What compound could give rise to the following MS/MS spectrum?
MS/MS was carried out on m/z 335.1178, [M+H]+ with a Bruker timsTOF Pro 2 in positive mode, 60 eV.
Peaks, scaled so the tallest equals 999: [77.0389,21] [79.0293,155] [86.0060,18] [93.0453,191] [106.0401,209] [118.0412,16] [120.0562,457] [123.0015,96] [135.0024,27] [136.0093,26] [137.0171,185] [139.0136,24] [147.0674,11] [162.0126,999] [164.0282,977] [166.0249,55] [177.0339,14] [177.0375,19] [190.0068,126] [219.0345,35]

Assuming [M+H]+, subtracting the adduct gives 335.1178 - 1.0073 = 334.1105 Da for the neutral.
Neutral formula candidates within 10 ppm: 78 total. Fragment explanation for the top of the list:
C15H18N4O3S +1.7 ppm, 100%
C14H20ClFN2O4 +2.9 ppm, 99%
C13H20FN2O5P +3.4 ppm, 99%
C9H19N8O2PS +4.8 ppm, 99%
C12H16F2N4O5 +4.9 ppm, 100%
Product-ion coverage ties C15H18N4O3S with C12H16F2N4O5; formula assigned as C15H18N4O3S (+1.7 ppm, RDBE 9).
Taking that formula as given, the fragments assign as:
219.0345 C9H7N4OS+, loss of C6H12O2
190.0068 C8H4N3OS+, loss of C7H15NO2
164.0282 C7H6N3S+, loss of C8H13NO3
162.0126 C7H4N3S+, loss of C8H15NO3
137.0171 C6H5N2S+, loss of C9H14N2O3
123.0015 C5H3N2S+, loss of C10H16N2O3
79.0293 C4H3N2+, loss of C11H16N2O3S
Q: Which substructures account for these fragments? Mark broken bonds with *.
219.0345 *CNC(=O)c1cnc(-c2ncccn2)s1
190.0068 *C(=O)c1cnc(-c2ncccn2)s1
164.0282 *c1cnc(-c2ncccn2)s1
162.0126 *c1cnc(-c2ncccn2)s1
The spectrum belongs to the C15H18N4O3S compound N(CC(O)C1CCOCC1)C(=O)c1cnc(-c2ncccn2)s1.
No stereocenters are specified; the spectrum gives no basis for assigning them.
